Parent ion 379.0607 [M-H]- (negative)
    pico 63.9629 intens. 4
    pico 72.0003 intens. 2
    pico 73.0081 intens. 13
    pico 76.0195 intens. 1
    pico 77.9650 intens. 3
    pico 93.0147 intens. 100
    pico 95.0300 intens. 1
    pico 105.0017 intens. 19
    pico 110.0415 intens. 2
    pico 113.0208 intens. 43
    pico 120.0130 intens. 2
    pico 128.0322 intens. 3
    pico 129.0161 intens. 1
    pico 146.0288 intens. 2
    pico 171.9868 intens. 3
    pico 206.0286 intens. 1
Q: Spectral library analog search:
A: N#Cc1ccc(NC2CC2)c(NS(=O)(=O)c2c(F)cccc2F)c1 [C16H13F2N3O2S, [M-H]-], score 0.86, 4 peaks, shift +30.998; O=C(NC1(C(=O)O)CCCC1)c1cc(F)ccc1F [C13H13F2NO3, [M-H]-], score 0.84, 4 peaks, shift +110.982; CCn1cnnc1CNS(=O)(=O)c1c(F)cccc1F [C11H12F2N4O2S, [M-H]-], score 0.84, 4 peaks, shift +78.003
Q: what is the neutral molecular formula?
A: C14H18F2N2O4S2
Q: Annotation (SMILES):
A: O=S(=O)(C1CC1)N1CCCC(NS(=O)(=O)c2c(F)cccc2F)C1
Q: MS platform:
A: Bruker timsTOF Pro 2
Q: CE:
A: 60 eV
Q: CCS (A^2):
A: 175.5
